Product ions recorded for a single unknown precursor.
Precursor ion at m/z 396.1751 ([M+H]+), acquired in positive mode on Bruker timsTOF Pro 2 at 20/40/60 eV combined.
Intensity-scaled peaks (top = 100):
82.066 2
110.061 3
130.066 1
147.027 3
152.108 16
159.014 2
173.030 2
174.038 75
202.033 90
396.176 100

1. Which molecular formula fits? C22H25N3O2S
2. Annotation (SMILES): Cc1csc(-c2cccc(C(=O)N3CCC4C(CCC(=O)N4C4CC4)C3)c2)n1
